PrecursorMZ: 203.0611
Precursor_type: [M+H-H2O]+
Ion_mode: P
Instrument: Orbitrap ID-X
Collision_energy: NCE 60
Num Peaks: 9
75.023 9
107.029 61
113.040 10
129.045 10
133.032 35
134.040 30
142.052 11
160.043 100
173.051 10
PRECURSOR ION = C11H8FN2O+
FRAGMENTS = 173.051 C10H6FN2+, 160.043 C9H5FN2+, 142.052 C9H6N2+, 75.023 C6H3+
FORMULA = C11H9FN2O2
SMILES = Cc1cc(C(=O)O)nn1-c1ccc(F)cc1
